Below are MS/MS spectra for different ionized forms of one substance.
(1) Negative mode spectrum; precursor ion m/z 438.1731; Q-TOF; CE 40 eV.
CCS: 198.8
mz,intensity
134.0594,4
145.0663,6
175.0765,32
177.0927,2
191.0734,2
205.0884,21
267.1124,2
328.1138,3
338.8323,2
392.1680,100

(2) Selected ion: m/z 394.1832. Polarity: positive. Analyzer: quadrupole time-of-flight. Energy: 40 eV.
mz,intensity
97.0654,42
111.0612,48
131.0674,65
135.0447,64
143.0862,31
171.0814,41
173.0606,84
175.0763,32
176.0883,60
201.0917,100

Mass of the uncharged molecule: 393.1749 from 438.1731 as [M+HCOO]-, 393.1759 from 394.1832 as [M+H]+.
Anyone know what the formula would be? C21H25F2NO4. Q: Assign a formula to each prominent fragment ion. from the [M+H]+ precursor, 176.0883 C8H12F2NO+; 143.0862 C8H12FO+; 131.0674 C7H9F2+; 97.0654 C6H9O+. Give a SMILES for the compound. O=C(NCC1(c2ccc3c(c2)OCO3)CCOCC1)C1CCCC2C1C2(F)F.
